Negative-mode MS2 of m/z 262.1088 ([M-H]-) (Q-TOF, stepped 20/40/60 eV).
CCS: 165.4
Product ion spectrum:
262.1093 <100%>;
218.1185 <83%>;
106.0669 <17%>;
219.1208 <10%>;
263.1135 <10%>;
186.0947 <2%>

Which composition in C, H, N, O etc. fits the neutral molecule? C14H17NO4
Structural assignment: COC(C(=O)Nc1ccc(C(=O)O)c(C)c1)C1CC1
